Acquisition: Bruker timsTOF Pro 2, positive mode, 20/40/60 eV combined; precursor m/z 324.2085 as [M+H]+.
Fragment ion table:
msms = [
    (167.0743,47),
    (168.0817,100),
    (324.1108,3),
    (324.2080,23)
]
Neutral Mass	323.1998
Precursor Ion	C20H26N3O+
Formula	C20H25N3O
Rdbe	10
Smiles	c1ccccc1C(NC1CCCCC1C(=O)NC)c1ccccn1
